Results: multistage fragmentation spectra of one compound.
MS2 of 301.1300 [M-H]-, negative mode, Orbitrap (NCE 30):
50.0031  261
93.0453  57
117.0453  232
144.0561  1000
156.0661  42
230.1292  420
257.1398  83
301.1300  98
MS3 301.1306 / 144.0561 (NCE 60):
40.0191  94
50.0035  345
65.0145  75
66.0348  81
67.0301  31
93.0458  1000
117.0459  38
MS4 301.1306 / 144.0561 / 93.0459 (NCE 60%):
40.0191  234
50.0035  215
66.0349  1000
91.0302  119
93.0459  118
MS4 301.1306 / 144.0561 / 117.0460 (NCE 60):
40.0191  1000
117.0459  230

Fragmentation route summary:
C15H17N4O3-, minus C7H11NO3 gives C8H6N3-, minus C3HN gives C5H5N2-
C15H17N4O3-, minus C7H11NO3 gives C8H6N3-, minus CHN gives C7H5N2-
1. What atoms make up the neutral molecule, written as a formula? C15H18N4O3
2. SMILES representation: CCC(C)C(NC(=O)c1cnn(-c2cccnc2)c1)C(=O)O
3. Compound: (2S,3S)-3-methyl-2-{[1-(pyridin-3-yl)-1H-pyrazol-4-yl]formamido}pentanoic acid
